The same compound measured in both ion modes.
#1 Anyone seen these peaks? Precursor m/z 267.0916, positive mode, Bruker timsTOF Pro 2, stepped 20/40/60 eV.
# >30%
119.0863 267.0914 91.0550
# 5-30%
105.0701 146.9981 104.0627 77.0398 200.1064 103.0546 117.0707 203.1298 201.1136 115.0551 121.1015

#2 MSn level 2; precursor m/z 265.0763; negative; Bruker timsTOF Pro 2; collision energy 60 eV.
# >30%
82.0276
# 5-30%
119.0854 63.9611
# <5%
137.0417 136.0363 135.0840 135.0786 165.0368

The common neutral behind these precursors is 266.0843 from 267.0916 as [M+H]+; 266.0836 from 265.0763 as [M-H]-.
Formula	C11H14N4O2S
Fragments	from the [M-H]- precursor, 137.0417 C8H9S-, 119.0854 C9H11-, 63.9611 O2S-
Smiles	n1cnc(NS(=O)(=O)c2c(C)cc(C)cc2C)[nH]1
